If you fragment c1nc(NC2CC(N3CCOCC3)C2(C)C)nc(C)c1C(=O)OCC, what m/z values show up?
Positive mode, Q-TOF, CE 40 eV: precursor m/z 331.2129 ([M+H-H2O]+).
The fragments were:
80.0501:2 96.0452:17 107.0612:8 108.0452:3 123.0563:3 125.0721:3 137.0719:100 149.0717:4 151.0512:32 164.0825:5 166.0982:13 192.0777:64 331.2142:3
CCS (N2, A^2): 189.8
